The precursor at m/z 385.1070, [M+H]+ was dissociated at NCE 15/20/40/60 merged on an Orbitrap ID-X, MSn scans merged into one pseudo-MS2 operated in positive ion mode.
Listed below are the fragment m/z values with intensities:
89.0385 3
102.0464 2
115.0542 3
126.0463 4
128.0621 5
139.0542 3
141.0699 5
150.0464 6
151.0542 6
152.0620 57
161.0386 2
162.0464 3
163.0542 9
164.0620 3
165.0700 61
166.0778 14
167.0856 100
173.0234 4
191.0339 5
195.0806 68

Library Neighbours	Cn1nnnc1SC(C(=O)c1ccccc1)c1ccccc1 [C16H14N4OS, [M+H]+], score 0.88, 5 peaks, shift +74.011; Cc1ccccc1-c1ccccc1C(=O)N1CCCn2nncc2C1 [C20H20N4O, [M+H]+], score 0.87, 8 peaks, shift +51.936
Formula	C24H16O5
Smiles	O=C(OC(C(=O)c1ccccc1)c1ccccc1)c1cc2ccccc2oc1=O
Name	2-oxo-1,2-diphenylethyl 2-oxo-2H-chromene-3-carboxylate
